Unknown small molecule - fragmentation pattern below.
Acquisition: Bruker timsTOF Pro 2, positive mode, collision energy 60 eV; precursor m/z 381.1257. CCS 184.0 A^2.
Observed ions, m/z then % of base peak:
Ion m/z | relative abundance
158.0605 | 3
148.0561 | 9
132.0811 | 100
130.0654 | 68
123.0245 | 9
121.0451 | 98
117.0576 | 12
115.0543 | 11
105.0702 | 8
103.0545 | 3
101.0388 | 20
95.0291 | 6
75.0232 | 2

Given [M+H]+, one obtains M = 381.1257 - 1.0073 = 380.1184 Da.
Accurate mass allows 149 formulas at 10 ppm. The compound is C21H17FN2O4 (+3.1 ppm, 14 rings plus double bonds).
Which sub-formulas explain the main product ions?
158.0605 C10H8NO+, loss of C11H10FNO3
148.0561 C9H7FN+, loss of C12H11NO4
132.0811 C9H10N+, loss of C12H8FNO4
130.0654 C9H8N+, loss of C12H10FNO4
117.0576 C8H7N+, loss of C13H11FNO4
115.0543 C9H7+, loss of C12H11FN2O4
105.0702 C8H9+, loss of C13H9FN2O4
101.0388 C8H5+, loss of C13H13FN2O4
95.0291 C6H4F+, loss of C15H14N2O4
Fragment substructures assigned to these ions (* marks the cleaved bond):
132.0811 *C1Cc2ccccc2CN1*
130.0654 *C1Cc2ccccc2CN1*
105.0702 *Cc1ccccc1C*
101.0388 *Cc1ccccc1C*
Spectrum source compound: O=C(O)C1Cc2ccccc2CN1C(=O)Cc1coc(-c2ccc(F)cc2)n1, C21H17FN2O4.
